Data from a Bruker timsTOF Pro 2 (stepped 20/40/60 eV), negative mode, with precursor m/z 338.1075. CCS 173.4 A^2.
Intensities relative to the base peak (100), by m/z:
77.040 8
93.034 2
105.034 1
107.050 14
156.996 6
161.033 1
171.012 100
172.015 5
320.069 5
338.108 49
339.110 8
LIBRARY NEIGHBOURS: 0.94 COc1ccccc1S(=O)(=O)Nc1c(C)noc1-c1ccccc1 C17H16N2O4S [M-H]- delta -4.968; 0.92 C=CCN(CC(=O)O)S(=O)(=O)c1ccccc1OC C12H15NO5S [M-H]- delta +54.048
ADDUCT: [M-H]-
NEUTRAL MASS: 339.1140
FORMULA: C16H21NO5S
FRAGMENTS: 171.012 C7H7O3S-, 156.996 C6H5O3S-, 107.050 C7H7O-, 77.040 C6H5-
SMILES: COc1ccccc1S(=O)(=O)N1C(C(=O)O)CC2CCCCC21
